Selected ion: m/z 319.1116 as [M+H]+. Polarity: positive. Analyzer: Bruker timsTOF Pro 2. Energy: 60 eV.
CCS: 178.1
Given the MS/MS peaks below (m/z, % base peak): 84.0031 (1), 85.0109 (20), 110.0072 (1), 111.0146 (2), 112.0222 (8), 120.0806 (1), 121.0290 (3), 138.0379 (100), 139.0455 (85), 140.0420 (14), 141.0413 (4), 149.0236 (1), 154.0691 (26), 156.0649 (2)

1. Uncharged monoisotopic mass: 318.1038
2. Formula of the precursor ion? C16H19N2O3S+
3. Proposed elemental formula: C16H18N2O3S
4. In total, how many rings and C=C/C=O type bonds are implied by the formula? 9
5. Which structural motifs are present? carboxylic acid, amide, benzene ring, thiazole
6. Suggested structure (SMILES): CC(C)c1nc(C(C)NC(=O)c2ccc(C(=O)O)cc2)cs1
7. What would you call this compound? 4-({1-[2-(propan-2-yl)-1,3-thiazol-4-yl]ethyl}carbamoyl)benzoic acid
